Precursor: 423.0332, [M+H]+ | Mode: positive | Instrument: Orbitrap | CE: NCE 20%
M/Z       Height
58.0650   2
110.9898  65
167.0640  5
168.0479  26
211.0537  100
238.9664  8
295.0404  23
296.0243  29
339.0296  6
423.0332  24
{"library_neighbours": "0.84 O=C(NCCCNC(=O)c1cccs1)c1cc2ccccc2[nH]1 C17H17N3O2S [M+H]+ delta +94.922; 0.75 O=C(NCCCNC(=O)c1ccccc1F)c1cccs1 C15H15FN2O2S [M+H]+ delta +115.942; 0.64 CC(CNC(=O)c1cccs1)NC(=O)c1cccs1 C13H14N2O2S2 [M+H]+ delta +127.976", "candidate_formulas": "C19H16Cl2N2O3S (+0.1 ppm), C11H11ClF4N4O7 (+1.6 ppm), C21H6F4N4S (+2.4 ppm), C17H6N6O8 (+2.9 ppm), C18H5ClF2N8O (+3.9 ppm); 168 CHNOPSFCl formulas within 5 ppm", "formula": "C19H16Cl2N2O3S", "smiles": "O=C(NCCCNC(=O)c1cccs1)c1ccc(-c2ccc(Cl)c(Cl)c2)o1"}
